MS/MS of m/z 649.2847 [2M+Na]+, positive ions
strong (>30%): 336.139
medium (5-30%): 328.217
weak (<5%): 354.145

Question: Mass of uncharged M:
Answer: 313.1489
Question: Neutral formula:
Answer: C16H21F2NO3
Question: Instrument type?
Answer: Bruker timsTOF Pro 2
Question: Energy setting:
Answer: 20 eV
Question: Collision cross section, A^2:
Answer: 244.8
